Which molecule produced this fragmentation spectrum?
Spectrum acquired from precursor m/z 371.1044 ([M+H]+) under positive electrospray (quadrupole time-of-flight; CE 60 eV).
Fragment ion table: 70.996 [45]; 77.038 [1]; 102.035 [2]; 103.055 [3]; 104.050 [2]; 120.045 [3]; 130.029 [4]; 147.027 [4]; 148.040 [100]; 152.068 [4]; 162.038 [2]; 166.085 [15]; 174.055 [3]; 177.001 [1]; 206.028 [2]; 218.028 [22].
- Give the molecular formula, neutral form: C17H17F3N2O2S
- Best-matching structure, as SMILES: O=C(O)c1ccc(-c2nc(CN3CCC(C(F)(F)F)CC3)cs2)cc1
